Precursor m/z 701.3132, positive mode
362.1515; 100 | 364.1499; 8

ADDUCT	[2M+Na]+
FORMULA	C16H25N3O3S
INSTRUMENT	Bruker timsTOF Pro 2
COLLISION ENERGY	40 eV
CCS	266.2
